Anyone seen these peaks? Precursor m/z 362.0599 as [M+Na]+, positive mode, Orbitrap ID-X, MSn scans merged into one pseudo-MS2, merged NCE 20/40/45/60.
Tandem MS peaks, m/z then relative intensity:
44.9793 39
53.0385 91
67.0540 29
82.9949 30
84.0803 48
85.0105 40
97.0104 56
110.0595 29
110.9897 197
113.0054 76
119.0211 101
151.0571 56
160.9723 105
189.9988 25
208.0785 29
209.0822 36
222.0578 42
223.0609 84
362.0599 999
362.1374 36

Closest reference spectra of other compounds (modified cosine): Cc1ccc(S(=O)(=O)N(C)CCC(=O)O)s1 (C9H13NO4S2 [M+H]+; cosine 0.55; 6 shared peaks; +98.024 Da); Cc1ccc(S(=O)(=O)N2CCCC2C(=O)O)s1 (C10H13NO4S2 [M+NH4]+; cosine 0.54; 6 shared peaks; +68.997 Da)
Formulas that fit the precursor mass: C10H21F3NO2PS2 (+1.0 ppm), C14H17N3O3S2 (-1.3 ppm), C16H12F3NO4 (-3.4 ppm), C9H17F3NO7P (+3.6 ppm), C14H20ClF2NS2 (+3.8 ppm); 45 CHNOPSFCl formulas within 5 ppm
Formula: C14H17N3O3S2
What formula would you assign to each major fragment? 160.9723 C5H5O2S2+, 119.0211 C4H4N2NaO+, 97.0104 C5H5S+, 84.0803 C5H10N+, 53.0385 C4H5+
Translate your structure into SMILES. Cc1ccc(S(=O)(=O)N2CCCC(Oc3ncccn3)C2)s1
